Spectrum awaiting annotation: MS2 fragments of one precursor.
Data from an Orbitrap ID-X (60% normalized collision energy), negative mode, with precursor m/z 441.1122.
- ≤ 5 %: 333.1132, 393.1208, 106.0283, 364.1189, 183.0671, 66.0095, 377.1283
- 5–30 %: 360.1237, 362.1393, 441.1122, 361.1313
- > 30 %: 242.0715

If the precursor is [M-H]-, then M = 441.1122 + 1.0073 = 442.1195 Da.
There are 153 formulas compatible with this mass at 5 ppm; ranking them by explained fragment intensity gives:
C23H18N6O2S -3.9 ppm, 99%
C11H22ClF3N6O7 +0.9 ppm, 91%
C23H15FN6O3 +1.2 ppm, 85%
The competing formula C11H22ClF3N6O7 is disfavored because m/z 361.1313, explained by C23H18N6O2S as C23H15N5-, is not a subformula ion of it.
Most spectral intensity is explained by C23H18N6O2S; it sits at -3.9 ppm with RDBE 18.
Subformula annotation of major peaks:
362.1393 C23H16N5-, loss of HNO2S
361.1313 C23H15N5-, loss of H2NO2S
360.1237 C23H14N5-, loss of H3NO2S
Which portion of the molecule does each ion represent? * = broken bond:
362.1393 *c1ccc(Nc2nc(-c3cccc(-c4ccccc4)c3)c3[nH]cnc3n2)cc1
361.1313 *c1ccc(Nc2nc(-c3cccc(-c4ccccc4)c3)c3[nH]cnc3n2)cc1
360.1237 *c1ccc(Nc2nc(-c3cccc(-c4ccccc4)c3)c3[nH]cnc3n2)cc1
On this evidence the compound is CDK2 inhibitor 73 (C23H18N6O2S), SMILES NS(=O)(=O)c1ccc(Nc2nc(-c3cccc(-c4ccccc4)c3)c3[nH]cnc3n2)cc1.
Which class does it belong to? Organoheterocyclic compounds > Diazines > Pyrimidines and pyrimidine derivatives
